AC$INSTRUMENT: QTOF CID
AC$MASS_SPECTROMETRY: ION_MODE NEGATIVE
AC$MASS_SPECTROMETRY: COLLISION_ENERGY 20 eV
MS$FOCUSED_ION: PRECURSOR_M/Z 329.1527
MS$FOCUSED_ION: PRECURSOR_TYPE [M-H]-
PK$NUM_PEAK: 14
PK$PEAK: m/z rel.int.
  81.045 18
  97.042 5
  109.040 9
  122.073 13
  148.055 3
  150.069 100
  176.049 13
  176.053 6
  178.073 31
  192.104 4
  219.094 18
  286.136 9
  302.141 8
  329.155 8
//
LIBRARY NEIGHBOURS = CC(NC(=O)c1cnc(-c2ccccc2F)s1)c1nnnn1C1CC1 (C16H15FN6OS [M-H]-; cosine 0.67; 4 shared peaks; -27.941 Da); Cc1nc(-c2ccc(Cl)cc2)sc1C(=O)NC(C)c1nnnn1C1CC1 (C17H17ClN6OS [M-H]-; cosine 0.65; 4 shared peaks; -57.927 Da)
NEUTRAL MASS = 330.1604
FORMULA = C16H19FN6O
GROUPS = urea, benzene ring, aryl fluoride
SMILES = C1CC1n1nnnc1C(C)NC(=O)NC1CC1c1ccc(F)cc1
